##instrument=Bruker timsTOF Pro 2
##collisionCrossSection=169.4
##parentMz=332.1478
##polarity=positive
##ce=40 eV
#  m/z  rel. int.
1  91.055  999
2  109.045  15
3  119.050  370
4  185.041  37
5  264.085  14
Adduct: [M+H]+
Formula: C16H20F3NO3
Diagnostic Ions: 91.055 = benzyl/tropylium
Smiles: OCC(NC1COC2(CCC2)C1)c1ccccc1OC(F)(F)F
Name: 2-({5-oxaspiro[3.4]octan-7-yl}amino)-2-[2-(trifluoromethoxy)phenyl]ethan-1-ol
